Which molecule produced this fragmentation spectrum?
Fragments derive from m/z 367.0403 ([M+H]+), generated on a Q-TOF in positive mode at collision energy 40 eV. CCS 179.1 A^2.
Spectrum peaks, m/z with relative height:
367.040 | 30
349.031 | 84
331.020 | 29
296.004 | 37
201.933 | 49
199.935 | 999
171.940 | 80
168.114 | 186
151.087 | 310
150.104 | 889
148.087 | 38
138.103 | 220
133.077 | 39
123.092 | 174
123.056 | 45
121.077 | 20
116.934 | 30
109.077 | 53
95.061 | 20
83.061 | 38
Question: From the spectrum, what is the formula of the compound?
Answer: C14H15BrN4O3
Question: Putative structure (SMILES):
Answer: Cn1ccnc1C1OCCC1NC(=O)c1c[nH]c(=O)c(Br)c1
